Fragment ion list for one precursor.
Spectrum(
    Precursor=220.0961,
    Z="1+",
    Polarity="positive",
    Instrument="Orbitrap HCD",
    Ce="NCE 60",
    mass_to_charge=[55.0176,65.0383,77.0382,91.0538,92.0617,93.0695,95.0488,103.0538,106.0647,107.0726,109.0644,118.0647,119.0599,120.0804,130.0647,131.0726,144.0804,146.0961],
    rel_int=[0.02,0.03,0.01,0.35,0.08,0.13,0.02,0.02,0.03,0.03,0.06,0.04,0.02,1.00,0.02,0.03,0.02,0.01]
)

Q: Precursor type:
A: [M+H]+
Q: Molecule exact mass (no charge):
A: 219.0895
Q: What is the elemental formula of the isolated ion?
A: C12H14NO3+
Q: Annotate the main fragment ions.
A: 131.0726 C9H9N+, 120.0804 C8H10N+, 118.0647 C8H8N+, 106.0647 C7H8N+, 93.0695 C7H9+, 92.0617 C7H8+, 91.0538 C7H7+
Q: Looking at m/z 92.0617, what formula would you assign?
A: C7H8+
Q: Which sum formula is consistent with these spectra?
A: C12H13NO3
Q: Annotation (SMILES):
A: Cc1cccc(N2CC(C(=O)O)CC2=O)c1
